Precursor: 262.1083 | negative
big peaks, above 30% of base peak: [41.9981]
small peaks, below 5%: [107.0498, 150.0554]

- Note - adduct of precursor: [M-H]-
- Empirical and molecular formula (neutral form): C14H17NO4
- Identify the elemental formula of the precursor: C14H16NO4-
- Main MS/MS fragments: 150.0554 C8H8NO2-; 41.9981 CNO-
- Propose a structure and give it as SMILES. O=C(NCC1(C(=O)O)CCC1)c1ccc(CO)cc1
- MS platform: Orbitrap ID-X
- Energy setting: NCE 60%
